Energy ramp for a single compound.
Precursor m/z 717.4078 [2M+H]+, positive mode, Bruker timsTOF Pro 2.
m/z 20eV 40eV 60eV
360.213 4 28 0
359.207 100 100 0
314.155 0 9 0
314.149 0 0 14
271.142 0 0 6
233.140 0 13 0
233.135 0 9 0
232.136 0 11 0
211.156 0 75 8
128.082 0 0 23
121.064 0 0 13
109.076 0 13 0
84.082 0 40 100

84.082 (C5H10N+) becomes the base peak at high energy, while 359.207 (C19H27N4O3+) holds that role at low energy.
Question: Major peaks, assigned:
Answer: 359.207 C19H27N4O3+, 314.149 C17H20N3O3+, 233.140 C12H17N4O+, 211.156 C10H19N4O+, 128.082 C5H10N3O+, 121.064 C8H9O+, 109.076 C6H9N2+, 84.082 C5H10N+
Question: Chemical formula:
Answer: C19H26N4O3
Question: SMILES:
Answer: COc1ccc(CC(=O)N2CCCCC2c2nnc(CN(C)C)o2)cc1
